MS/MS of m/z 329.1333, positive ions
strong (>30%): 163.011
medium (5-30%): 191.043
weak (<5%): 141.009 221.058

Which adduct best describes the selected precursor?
[M+H]+
Which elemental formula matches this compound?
C13H15F3N6O
Which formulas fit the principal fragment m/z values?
191.043 C7H6F3N2O+, 163.011 C5H2F3N2O+
How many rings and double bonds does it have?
8
Please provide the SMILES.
CCn1cc(C(=O)Nc2nnc(C)n2C2CC2)c(C(F)(F)F)n1
MS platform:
Orbitrap ID-X
Which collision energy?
NCE 60
